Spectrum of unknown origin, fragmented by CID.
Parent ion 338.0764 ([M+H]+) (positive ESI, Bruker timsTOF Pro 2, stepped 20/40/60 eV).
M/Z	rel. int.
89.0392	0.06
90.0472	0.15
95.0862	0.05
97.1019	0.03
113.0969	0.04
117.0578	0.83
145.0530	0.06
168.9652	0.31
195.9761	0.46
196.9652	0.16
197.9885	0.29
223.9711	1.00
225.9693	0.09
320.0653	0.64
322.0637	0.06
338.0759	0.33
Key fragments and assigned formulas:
320.0653 C16H19BrNO+, 223.9711 C9H7BrNO+, 195.9761 C8H7BrN+, 168.9652 C7H6Br+, 117.0578 C8H7N+
Detected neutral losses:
H2O (water) to 320.0653
Molecular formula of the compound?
C16H20BrNO2
What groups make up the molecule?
amide, alcohol, benzene ring, aryl bromide
Which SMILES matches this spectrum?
CC1(C)C(O)CC1CC(=O)N1Cc2ccc(Br)cc2C1
Can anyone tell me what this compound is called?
1-(5-bromo-2,3-dihydro-1H-isoindol-2-yl)-2-(3-hydroxy-2,2-dimethylcyclobutyl)ethan-1-one
